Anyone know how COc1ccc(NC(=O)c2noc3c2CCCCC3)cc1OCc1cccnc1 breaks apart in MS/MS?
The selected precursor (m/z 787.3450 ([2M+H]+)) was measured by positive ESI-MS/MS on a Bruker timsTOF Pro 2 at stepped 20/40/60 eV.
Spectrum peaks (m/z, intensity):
92.050 3 C6H6N+
257.092 5 C14H13N2O3+
287.106 5
394.176 100 C22H24N3O4+
CCS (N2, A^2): 274.1
